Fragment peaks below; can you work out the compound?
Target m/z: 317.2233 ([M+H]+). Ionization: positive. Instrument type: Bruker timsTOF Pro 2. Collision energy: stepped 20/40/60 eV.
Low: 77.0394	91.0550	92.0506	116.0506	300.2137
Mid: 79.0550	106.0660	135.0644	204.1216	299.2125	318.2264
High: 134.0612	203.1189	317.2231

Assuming [M+H]+, what neutral mass results? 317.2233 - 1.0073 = 316.2160 Da.
Against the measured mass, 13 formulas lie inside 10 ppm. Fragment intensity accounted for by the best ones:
C12H28N8S +0.8 ppm, 49%
C17H33O3P -2.2 ppm, 39%
C18H33ClO2 -2.8 ppm, 37%
C19H28N2O2 +3.0 ppm, 87%
C14H29ClN6 +5.7 ppm, 73%
Second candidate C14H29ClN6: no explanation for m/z 299.2125. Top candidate C19H28N2O2: C19H27N2O+.
On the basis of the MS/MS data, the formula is C19H28N2O2 (+3.0 ppm; 7 rings and double bonds).
Here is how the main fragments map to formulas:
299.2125 C19H27N2O+, loss of water (H2O)
203.1189 C12H15N2O+, loss of C7H14O
134.0612 C8H8NO+, loss of C11H21NO
106.0660 C7H8N+, loss of C12H21NO2
79.0550 C6H7+, loss of C13H22N2O2
77.0394 C6H5+, loss of C13H24N2O2; phenyl
Best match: c1c(CN2CCCC2C2CCCCC2(C)O)cccc1C(N)=O [C19H28N2O2]
